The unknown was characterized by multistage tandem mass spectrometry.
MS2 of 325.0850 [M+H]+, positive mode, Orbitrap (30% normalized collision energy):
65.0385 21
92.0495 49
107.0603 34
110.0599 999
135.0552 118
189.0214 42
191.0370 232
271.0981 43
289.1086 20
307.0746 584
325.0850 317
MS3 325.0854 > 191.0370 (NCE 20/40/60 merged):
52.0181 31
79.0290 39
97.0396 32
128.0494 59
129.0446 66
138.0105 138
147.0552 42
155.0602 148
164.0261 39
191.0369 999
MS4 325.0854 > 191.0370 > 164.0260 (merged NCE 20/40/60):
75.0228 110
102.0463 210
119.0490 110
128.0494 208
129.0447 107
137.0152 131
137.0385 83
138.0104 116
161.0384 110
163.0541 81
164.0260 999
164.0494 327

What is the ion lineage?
C17H14ClN4O+ -(C7H6N2O)-> C10H8ClN2+ -(CHN)-> C9H7ClN+
- Empirical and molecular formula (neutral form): C17H13ClN4O
- Compound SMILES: O=C(NCc1ccccn1)c1ccnc(-c2ccc(Cl)cc2)n1
